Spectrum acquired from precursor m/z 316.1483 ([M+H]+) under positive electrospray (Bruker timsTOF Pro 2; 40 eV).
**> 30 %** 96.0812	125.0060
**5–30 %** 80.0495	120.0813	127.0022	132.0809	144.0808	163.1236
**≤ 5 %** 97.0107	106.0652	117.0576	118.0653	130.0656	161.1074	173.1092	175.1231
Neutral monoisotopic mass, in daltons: 315.1405
Formula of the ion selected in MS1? C17H22N3OS+
Identify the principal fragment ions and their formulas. 163.1236 C10H15N2+, 144.0808 C10H10N+, 132.0809 C9H10N+, 130.0656 C9H8N+, 125.0060 C6H5OS+, 120.0813 C8H10N+, 96.0812 C6H10N+, 80.0495 C5H6N+
Give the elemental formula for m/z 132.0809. C9H10N+
Going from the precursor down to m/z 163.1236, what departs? C7H7NOS
Molecular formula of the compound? C17H21N3OS
RDBE: 9
Predicted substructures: amide; tertiary amine; pyridine; pyrrolidine; thiophene
Tentative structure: Cc1ccc(C(=O)NCC2CCN(C)C2c2cccnc2)s1
